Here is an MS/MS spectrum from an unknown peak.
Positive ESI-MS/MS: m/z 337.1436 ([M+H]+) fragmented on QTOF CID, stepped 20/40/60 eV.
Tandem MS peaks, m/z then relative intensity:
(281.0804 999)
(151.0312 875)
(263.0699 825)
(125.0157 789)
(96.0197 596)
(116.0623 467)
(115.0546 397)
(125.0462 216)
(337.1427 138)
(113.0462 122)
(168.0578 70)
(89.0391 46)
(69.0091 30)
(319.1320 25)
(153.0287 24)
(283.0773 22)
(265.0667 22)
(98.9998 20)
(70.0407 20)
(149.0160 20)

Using [M+H]+, the arithmetic 337.1436 - 1.0073 gives 336.1363 Da for M.
Tolerance 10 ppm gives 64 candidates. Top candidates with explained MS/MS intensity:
C9H21ClN10S +1.0 ppm, 73%
C11H18F2N6O4 +1.7 ppm, 92%
C16H21ClN4O2 +3.0 ppm, 98%
C15H21N4O3P +3.6 ppm, 98%
C14H17FN6O3 +5.1 ppm, 84%
Coverage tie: C16H21ClN4O2 and C15H21N4O3P. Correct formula C16H21ClN4O2, mass error +3.0 ppm, RDBE 8.
Fragment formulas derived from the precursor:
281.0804 C12H14ClN4O2+, loss of butene (C4H8)
263.0699 C12H12ClN4O+, loss of C4H10O
151.0312 C9H8Cl+, loss of C7H14N4O2
125.0157 C7H6Cl+, loss of C9H16N4O2; chlorobenzyl
116.0623 C9H8+, loss of C7H14ClN4O2
115.0546 C9H7+, loss of C7H15ClN4O2
96.0197 C3H2N3O+, loss of C13H20ClNO
Annotated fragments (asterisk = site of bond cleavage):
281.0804 *n1cnc(C(=O)NCC(CO)c2ccccc2Cl)n1
263.0699 *CC(CNC(=O)c1ncn(*)n1)c1ccccc1Cl
151.0312 *CC(C*)c1ccccc1Cl
125.0157 *C(*)c1ccccc1Cl
Solution: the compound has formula C16H21ClN4O2 and SMILES CC(C)(C)n1cnc(C(=O)NCC(CO)c2ccccc2Cl)n1.
